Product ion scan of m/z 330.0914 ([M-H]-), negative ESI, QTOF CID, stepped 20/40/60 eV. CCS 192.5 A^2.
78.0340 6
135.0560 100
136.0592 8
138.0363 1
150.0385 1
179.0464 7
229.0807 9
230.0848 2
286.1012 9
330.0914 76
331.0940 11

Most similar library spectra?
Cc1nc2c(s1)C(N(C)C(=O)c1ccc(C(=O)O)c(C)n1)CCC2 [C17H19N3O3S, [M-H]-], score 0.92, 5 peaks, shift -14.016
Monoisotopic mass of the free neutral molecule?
331.0991
Formulas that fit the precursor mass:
C16H17N3O3S (-1.2 ppm), C24H13NO (-3.1 ppm), C12H13N9OS (+6.9 ppm); 66 CHNOPSFCl formulas within 10 ppm
Which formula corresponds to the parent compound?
C16H17N3O3S
Note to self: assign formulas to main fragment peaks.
286.1012 C15H16N3OS-; 179.0464 C8H7N2O3-; 135.0560 C7H7N2O-
Write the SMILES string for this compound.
Cc1nc2c(s1)C(N(C)C(=O)c1cccc(C(=O)O)n1)CCC2
Compound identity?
6-[methyl(2-methyl-4,5,6,7-tetrahydro-1,3-benzothiazol-7-yl)carbamoyl]pyridine-2-carboxylic acid
